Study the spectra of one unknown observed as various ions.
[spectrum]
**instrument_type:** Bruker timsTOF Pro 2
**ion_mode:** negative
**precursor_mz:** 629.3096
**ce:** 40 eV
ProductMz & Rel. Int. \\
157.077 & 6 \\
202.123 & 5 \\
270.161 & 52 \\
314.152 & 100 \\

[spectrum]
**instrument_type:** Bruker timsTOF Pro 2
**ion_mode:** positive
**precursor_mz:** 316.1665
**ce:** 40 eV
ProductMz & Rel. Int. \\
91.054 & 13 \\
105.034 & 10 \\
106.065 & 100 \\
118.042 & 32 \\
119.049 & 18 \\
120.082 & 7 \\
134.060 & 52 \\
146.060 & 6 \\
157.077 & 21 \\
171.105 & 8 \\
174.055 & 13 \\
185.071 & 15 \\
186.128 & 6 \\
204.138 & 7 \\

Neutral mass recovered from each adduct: 315.1584 from 629.3096 as [2M-H]-; 315.1592 from 316.1665 as [M+H]+.
{"formula": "C17H21N3O3", "fragments": "from the [M+H]+ precursor, 185.071 C11H9N2O+, 157.077 C10H9N2+, 134.060 C8H8NO+, 119.049 C8H7O+, 106.065 C7H8N+", "smiles": "c1ccnn1Cc1ccc(C(=O)NC(C(=O)O)C(C)CC)cc1"}
